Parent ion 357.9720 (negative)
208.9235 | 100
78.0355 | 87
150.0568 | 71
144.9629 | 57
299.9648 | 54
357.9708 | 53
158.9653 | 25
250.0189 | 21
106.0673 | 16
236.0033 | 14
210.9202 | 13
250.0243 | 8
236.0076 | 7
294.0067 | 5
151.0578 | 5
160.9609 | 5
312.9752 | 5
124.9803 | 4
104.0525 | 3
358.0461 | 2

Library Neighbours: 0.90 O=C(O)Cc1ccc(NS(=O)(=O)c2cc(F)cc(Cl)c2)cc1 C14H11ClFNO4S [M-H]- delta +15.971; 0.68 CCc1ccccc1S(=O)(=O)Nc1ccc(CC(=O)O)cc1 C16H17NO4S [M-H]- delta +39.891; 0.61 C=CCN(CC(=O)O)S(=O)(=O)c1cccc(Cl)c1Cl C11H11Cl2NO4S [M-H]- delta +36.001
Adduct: [M-H]-
Neutral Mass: 358.9786
Formula: C14H11Cl2NO4S
Precursor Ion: C14H10Cl2NO4S-
Groups: carboxylic acid, aniline nitrogen, sulfonamide, benzene ring, aryl chloride
Smiles: O=C(O)Cc1ccc(NS(=O)(=O)c2ccc(Cl)c(Cl)c2)cc1
Name: 2-[4-(3,4-dichlorobenzenesulfonamido)phenyl]acetic acid
Instrument: Bruker timsTOF Pro 2
Collision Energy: 40 eV
Ccs: 177.1
